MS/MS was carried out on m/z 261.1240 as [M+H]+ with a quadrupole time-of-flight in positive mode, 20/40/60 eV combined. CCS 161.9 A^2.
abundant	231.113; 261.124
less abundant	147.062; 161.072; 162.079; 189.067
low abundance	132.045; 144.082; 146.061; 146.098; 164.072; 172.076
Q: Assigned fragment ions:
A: 231.113 C13H15N2O2+; 189.067 C10H9N2O2+; 162.079 C9H10N2O+; 161.072 C9H9N2O+; 146.061 C9H8NO+
Q: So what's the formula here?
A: C14H16N2O3
Q: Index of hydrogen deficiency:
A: 8
Q: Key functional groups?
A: amide; lactam; benzene ring
Q: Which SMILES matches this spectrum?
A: CN1Cc2c(NC(=O)C3(C)COC3)cccc2C1=O
Q: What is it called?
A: 3-methyl-N-(2-methyl-1-oxo-2,3-dihydro-1H-isoindol-4-yl)oxetane-3-carboxamide
